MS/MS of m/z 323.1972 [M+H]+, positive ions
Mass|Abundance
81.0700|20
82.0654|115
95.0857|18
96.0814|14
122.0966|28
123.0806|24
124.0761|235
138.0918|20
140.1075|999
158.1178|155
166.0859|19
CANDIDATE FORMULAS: C10H23F5N6 (-1.6 ppm), C17H26N2O4 (+2.1 ppm), C14H30N2O4S (-8.4 ppm); 23 CHNOPSFCl formulas within 10 ppm
FORMULA: C17H26N2O4
FRAGMENTS: 158.1178 C8H16NO2+, 140.1075 C8H14NO+, 124.0761 C7H10NO+, 82.0654 C5H8N+
SMILES: N1(C(=O)CC(C)c2c(C)noc2C)CCCCC1CCC(=O)O
NAME: 3-{1-[3-(3,5-dimethyl-1,2-oxazol-4-yl)butanoyl]piperidin-2-yl}propanoic acid
INSTRUMENT: Bruker timsTOF Pro 2
COLLISION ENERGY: 40 eV
CCS: 171.3
